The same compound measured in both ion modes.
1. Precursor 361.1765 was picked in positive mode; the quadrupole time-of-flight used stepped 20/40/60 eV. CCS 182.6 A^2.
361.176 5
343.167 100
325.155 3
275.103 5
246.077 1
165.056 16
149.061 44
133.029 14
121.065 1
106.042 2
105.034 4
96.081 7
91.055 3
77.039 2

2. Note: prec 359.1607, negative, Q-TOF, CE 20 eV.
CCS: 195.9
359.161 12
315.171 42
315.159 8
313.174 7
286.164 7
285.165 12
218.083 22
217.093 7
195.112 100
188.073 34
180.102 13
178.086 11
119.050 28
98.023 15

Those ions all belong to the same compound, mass 360.1692 from 361.1765 as [M+H]+, 360.1680 from 359.1607 as [M-H]-.
- What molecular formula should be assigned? C19H24N2O5
- What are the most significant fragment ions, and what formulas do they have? from the [M-H]- precursor, 315.171 C18H23N2O3-; 218.083 C12H12NO3-; 195.112 C10H15N2O2-; 188.073 C11H10NO2-; 119.050 C8H7O-
- Best-matching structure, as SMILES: COc1ccc(CNC(=O)C2CC(=O)N(C3CCCC3)C2)cc1C(=O)O
